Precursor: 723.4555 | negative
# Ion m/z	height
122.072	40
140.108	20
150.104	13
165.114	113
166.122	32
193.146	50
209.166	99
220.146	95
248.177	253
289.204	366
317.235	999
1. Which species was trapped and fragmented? [2M-H]-
2. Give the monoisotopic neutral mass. 362.2318
3. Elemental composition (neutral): C19H30N4O3
4. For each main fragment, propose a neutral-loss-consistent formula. 317.235 C18H29N4O-, 289.204 C16H25N4O-, 209.166 C12H21N2O-, 193.146 C10H17N4-, 165.114 C8H13N4-
5. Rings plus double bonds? 7
6. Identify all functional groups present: carboxylic acid; amide; tertiary amine; piperazine; imidazole
7. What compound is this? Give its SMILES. CCn1ccnc1CN1CCN(C(=O)C2(C(=O)O)CCCCCC2)CC1
8. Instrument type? Bruker timsTOF Pro 2
9. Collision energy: 60 eV
10. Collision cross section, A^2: 267.8
